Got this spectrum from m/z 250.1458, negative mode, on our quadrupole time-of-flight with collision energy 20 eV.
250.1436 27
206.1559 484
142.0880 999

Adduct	[M-H]-
Candidate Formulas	C11H22FNO4 (-0.8 ppm), C14H21NO3 (+3.7 ppm), C12H23F2NS (+4.6 ppm), C8H22N5O2P (+7.8 ppm), C11H25NO3S (-9.7 ppm); 9 CHNOPSFCl formulas within 10 ppm
Formula	C14H21NO3
Neutral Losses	CO2 (carbon dioxide) to 206.1559
Smiles	C1(CC(=O)N2CCCCC2CC(=O)O)C=CCC1
